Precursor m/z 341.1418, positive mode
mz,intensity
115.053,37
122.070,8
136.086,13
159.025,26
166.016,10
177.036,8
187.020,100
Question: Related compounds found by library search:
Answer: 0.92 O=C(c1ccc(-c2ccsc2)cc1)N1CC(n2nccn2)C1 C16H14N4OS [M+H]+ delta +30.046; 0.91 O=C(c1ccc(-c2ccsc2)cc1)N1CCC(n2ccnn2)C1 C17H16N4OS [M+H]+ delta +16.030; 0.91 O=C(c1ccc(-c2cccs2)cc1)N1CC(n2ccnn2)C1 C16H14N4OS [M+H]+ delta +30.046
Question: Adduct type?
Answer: [M+H]+
Question: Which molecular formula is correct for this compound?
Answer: C18H20N4OS
Question: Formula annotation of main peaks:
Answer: 187.020 C11H7OS+; 159.025 C10H7S+; 136.086 C7H10N3+; 122.070 C6H8N3+
Question: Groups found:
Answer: amide, benzene ring, thiophene
Question: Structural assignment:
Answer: CC(C)C(Cn1nccn1)NC(=O)c1ccc(-c2ccsc2)cc1
Question: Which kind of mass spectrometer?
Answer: Orbitrap ID-X
Question: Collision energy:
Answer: NCE 60%
